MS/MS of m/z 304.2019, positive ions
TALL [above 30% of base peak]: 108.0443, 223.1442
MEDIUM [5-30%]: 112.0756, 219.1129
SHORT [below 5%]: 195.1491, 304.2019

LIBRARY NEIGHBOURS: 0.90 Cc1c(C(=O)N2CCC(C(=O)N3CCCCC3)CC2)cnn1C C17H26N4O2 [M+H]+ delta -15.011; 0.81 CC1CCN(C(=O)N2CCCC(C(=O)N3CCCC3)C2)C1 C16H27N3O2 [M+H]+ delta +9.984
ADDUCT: [M+H]+
CANDIDATE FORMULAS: C17H25N3O2 (-0.2 ppm), C10H25N9S (-2.4 ppm), C12H26ClN7 (+2.6 ppm), C12H25F4N3O (+4.1 ppm); 6 CHNOPSFCl formulas within 5 ppm
FORMULA: C17H25N3O2
NEUTRAL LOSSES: C5H11N (piperidine) to 219.1129
NAME: 1-(1-methyl-1H-pyrrole-2-carbonyl)-4-(piperidine-1-carbonyl)piperidine
SMILES: Cn1cccc1C(=O)N1CCC(C(=O)N2CCCCC2)CC1
INSTRUMENT: Orbitrap ID-X
COLLISION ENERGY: NCE 30
